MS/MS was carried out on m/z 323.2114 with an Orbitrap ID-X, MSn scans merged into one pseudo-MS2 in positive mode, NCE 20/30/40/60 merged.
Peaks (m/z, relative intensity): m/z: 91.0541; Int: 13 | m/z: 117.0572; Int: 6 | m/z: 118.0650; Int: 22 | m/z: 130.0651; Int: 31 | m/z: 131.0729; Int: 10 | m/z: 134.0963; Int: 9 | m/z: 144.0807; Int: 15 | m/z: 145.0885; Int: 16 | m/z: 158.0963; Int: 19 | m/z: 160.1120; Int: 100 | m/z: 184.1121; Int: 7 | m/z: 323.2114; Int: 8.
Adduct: [M+H]+
Formula: C21H26N2O
Smiles: c1ccc2c(C)c(C)n(CC(O)CNc3ccc(C)c(C)c3)c2c1
